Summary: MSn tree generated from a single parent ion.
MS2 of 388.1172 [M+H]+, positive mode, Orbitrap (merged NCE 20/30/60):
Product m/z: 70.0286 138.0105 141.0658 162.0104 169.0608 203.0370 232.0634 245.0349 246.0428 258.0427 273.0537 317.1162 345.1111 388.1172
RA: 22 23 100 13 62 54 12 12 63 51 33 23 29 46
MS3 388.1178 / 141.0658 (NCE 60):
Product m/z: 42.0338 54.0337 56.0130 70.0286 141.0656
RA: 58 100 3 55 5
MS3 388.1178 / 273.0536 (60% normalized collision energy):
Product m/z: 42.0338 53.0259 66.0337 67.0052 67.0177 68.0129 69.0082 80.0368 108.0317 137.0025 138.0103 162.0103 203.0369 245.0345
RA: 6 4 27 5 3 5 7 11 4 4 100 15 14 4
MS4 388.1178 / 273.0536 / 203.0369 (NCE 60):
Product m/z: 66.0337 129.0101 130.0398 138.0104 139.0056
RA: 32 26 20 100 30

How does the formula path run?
C18H19ClN5O3+, minus C5H9NO2 gives C13H10ClN4O+
Top-ranked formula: C18H18ClN5O3. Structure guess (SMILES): c12cc(C)nc(-c3cccc(Cl)c3)n1c(=O)n(CC(=O)N1CCOCC1)n2. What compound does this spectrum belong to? 5-(3-CHLOROPHENYL)-7-METHYL-2-[2-(MORPHOLIN-4-YL)-2-OXOETHYL]-2H,3H-[1,2,4]TRIAZOLO[4,3-C]PYRIMIDIN-3-ONE.
